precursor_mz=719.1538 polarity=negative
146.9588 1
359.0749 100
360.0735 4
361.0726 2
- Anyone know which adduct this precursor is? [2M-H]-
- Determine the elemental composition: C14H20N2O5S2
- Molecular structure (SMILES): CN(CC(=O)NC1(C(=O)O)CCCCC1)S(=O)(=O)c1cccs1
- MS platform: Bruker timsTOF Pro 2
- Energy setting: 20 eV
- Collision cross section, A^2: 248.2
